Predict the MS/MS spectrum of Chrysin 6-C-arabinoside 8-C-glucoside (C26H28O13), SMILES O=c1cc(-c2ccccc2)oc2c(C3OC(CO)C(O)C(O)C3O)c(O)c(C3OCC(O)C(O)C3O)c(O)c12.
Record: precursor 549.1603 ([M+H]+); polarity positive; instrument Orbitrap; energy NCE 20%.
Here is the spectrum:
309.076   5% / 333.075   2% / 339.086   4% / 363.086   15% / 375.086   7% / 393.097   46% / 411.108   100% / 417.098   2% / 429.115   6% / 441.116   3% / 459.127   6% / 465.118   19% / 477.117   4% / 483.128   13% / 495.128   35% / 513.139   23% / 531.149   12% / 549.160   12%
